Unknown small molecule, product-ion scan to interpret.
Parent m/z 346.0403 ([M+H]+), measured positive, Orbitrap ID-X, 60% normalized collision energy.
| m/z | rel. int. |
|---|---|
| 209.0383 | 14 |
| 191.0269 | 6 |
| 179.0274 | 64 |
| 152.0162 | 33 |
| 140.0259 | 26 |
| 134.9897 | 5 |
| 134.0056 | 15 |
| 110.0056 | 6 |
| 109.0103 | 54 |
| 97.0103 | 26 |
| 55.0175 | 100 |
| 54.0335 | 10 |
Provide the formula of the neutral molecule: C16H12ClN3O2S
Putative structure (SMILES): O=C(Cn1cnc(-c2cccs2)cc1=O)Nc1ccccc1Cl
